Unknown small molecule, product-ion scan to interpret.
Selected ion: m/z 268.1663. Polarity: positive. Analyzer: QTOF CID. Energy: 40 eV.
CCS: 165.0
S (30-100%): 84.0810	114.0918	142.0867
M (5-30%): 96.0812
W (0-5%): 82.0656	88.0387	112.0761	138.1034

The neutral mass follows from [M+H]+ as 268.1663 - 1.0073 = 267.1590 Da.
My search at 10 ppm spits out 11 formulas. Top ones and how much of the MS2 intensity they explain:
C10H22FN3O4 -1.5 ppm, 75%
C13H21N3O3 +2.7 ppm, 100%
C11H18FN7 -6.5 ppm, 82%
C7H22N7O2P +6.6 ppm, 100%
Tied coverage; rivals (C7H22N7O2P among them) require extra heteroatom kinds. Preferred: C13H21N3O3, +2.7 ppm, RDBE 5.
Subformula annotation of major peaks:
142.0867 C7H12NO2+, loss of C6H10N2O
114.0918 C6H12NO+, loss of C7H10N2O2
96.0812 C6H10N+, loss of C7H12N2O3
84.0810 C5H10N+, loss of C8H12N2O3; tetrahydropyridinium (piperidine type)
Fragment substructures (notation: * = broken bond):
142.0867 *CN1CCCCC1C(=O)O
114.0918 *C(=O)C1CCCCN1*
96.0812 *CN1CCCCC1*
84.0810 *C1CCCCN1*
Compound: 1-[(5-butyl-1,2,4-oxadiazol-3-yl)methyl]piperidine-2-carboxylic acid. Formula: C13H21N3O3. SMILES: CCCCc1nc(CN2CCCCC2C(=O)O)no1.
